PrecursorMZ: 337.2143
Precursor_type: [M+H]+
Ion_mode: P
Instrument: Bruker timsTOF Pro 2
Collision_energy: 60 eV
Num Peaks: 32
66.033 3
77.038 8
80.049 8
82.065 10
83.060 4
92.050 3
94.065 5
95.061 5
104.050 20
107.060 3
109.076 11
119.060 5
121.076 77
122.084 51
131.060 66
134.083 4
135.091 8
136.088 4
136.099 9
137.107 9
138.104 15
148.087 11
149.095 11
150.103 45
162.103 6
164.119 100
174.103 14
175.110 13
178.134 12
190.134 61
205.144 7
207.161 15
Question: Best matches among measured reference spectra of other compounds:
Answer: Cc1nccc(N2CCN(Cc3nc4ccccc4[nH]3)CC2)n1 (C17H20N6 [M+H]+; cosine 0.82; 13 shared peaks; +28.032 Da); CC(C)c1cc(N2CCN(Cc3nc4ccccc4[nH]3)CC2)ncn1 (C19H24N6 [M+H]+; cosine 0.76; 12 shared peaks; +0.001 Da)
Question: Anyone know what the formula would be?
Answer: C19H24N6
Question: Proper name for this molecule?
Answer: 2-{[4-(2-ethyl-6-methylpyrimidin-4-yl)piperazin-1-yl]methyl}-1H-1,3-benzodiazole
Question: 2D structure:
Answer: CCc1nc(C)cc(N2CCN(Cc3nc4ccccc4[nH]3)CC2)n1
